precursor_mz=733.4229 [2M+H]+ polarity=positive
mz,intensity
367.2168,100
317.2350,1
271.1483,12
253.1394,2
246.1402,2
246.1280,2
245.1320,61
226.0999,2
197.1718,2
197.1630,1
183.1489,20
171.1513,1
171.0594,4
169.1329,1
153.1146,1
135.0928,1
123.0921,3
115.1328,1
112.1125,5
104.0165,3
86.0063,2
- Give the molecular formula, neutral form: C18H30N4O2S
- Identify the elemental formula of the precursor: C36H61N8O4S2+
- Which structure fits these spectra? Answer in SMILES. CCn1cc(C2CS(=O)CCN2CC(=O)N2C(C)CCCC2C)cn1
- Instrument: Bruker timsTOF Pro 2
- Collision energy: stepped 20/40/60 eV
- CCS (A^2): 276.6
